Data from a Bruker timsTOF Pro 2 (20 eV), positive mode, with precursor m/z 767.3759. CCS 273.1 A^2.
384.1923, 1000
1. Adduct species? [2M+H]+
2. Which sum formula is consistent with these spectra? C21H25N3O4
3. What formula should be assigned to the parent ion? C42H51N6O8+
4. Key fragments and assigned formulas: 384.1923 C21H26N3O4+
